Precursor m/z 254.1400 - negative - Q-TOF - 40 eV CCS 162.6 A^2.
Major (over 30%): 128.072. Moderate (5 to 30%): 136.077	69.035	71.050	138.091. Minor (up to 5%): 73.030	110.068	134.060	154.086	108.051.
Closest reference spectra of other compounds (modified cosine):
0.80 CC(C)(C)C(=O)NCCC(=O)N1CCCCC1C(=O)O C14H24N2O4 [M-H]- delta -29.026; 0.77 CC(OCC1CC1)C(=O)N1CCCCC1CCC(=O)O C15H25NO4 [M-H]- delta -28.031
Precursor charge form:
[M-H]-
Formula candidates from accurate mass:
C13H21NO4 (+0.9 ppm), C11H23F2NOS (+1.7 ppm), C10H22FNO5 (-3.6 ppm), C14H17N5 (-4.4 ppm), C7H22N5O3P (+4.9 ppm); 8 CHNOPSFCl formulas within 10 ppm
Identify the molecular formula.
C13H21NO4
Hydrogen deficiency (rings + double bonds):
4
Groups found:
carboxylic acid, amide, piperidine
What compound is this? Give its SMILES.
CC(OCC1CC1)C(=O)N1CCCCC1C(=O)O
